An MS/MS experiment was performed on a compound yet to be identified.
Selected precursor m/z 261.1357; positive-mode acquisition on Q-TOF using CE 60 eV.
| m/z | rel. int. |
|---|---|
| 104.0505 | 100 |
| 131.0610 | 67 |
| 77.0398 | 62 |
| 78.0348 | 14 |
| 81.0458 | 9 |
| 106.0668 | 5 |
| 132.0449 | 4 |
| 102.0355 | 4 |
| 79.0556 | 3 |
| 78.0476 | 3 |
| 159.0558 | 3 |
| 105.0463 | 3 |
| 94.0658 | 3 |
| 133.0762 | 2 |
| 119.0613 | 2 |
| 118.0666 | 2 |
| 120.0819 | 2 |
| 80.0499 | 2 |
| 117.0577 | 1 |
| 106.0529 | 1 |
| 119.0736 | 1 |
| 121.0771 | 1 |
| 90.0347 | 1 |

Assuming [M+H]+, what neutral mass results? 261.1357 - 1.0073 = 260.1284 Da.
How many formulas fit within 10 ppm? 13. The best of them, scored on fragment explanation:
C10H17FN4O3 -0.2 ppm, 38%
C11H21N2O3P -2.1 ppm, 37%
C13H16N4O2 +4.2 ppm, 100%
C8H17ClN8 +7.5 ppm, 36%
C8H14F2N8 -9.7 ppm, 76%
Result: C13H16N4O2 explains the most MS/MS signal at +4.2 ppm, RDBE 8.
Consistent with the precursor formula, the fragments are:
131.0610 C8H7N2+, loss of C5H10N2O2
102.0355 C7H4N+, loss of C6H13N3O2
81.0458 C4H5N2+, loss of C9H12N2O2
Fragmentation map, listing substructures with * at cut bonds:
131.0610 *c1ccc2cncn2c1C
Formula C13H16N4O2 - structure Cc1c(C(=O)N(C)CCC(N)=O)ccc2cncn12.
